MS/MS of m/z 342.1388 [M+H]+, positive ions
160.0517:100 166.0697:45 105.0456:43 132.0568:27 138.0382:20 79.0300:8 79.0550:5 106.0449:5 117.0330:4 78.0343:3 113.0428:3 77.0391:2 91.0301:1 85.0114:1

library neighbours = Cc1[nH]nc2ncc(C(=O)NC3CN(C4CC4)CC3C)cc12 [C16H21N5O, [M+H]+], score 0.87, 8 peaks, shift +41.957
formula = C17H19N5OS
fragments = 166.0697 C9H12NS+; 160.0517 C8H6N3O+; 138.0382 C7H8NS+; 132.0568 C7H6N3+
smiles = s1c(CCNC(=O)c2c(C)nn3cccnc23)nc2c1CCCC2
instrument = Bruker timsTOF Pro 2
collision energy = 60 eV
ccs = 181.9
